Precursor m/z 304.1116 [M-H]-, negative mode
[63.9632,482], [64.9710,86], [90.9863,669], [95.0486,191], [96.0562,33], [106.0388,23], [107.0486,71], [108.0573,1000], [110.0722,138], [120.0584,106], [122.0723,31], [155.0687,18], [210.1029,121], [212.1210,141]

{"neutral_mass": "305.1198", "candidate_formulas": "C15H19N3O2S (-3.0 ppm), C13H18F3N3S (+5.0 ppm), C12H20ClF4NO (+6.3 ppm), C9H17FN7O2P (+7.7 ppm), C12H18ClF2N5 (-9.8 ppm); 40 CHNOPSFCl formulas within 10 ppm", "formula": "C15H19N3O2S", "fragments": "210.1029 C13H12N3-, 120.0584 C6H6N3-, 110.0722 C5H8N3-, 108.0573 C5H6N3-, 96.0562 C4H6N3-, 90.9863 C2H3O2S-, 64.9710 HO2S-, 63.9632 O2S-", "rdbe": "8", "smiles": "O=S1(=O)CCc2nnc(CCCc3ccccc3)n2CC1", "name": "3-(3-phenylpropyl)-5H,6H,8H,9H-7lambda6-[1,2,4]triazolo[4,3-d][1,4]thiazepine-7,7-dione", "instrument": "Bruker timsTOF Pro 2", "collision_energy": "60 eV", "ccs": "174.8"}
